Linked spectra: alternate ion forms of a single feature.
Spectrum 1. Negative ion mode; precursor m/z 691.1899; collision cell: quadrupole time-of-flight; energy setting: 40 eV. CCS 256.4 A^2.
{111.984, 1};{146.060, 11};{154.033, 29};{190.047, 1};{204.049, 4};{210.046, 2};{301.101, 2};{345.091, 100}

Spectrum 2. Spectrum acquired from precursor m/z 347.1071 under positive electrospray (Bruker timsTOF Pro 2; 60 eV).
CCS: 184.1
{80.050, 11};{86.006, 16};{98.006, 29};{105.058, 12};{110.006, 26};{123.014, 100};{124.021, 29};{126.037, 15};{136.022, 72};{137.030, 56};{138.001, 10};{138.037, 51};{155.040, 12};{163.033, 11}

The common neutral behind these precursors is 346.0986 from 691.1899 as [2M-H]-, 346.0998 from 347.1071 as [M+H]+.
Q: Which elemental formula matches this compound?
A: C17H18N2O4S
Q: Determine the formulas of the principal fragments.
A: from the [2M-H]- precursor, 345.091 C17H17N2O4S-, 154.033 C7H8NOS-, 146.060 C9H8NO-
Q: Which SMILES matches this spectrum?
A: O=C(NC(Cc1ccccc1)C(=O)O)c1cnc(C2CCCO2)s1
Q: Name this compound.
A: (2R)-2-{[2-(oxolan-2-yl)-1,3-thiazol-5-yl]formamido}-3-phenylpropanoic acid
